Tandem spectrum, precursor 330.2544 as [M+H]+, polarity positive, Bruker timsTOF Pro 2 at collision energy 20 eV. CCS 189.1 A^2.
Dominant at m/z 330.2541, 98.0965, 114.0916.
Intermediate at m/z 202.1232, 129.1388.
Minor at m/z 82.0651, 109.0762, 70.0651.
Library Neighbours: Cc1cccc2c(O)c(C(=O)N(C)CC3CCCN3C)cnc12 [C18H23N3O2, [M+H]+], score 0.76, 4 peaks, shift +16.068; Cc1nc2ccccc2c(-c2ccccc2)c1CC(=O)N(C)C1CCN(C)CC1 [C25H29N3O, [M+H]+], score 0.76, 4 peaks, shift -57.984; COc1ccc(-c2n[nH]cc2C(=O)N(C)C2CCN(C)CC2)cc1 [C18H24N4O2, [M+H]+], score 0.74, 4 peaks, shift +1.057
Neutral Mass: 329.2467
Formula: C20H31N3O
Rdbe: 7
Smiles: CC1CC1C(=O)NC(CN(C)C1CCN(C)CC1)c1ccccc1
Name: 2-methyl-N-{2-[methyl(1-methylpiperidin-4-yl)amino]-1-phenylethyl}cyclopropane-1-carboxamide
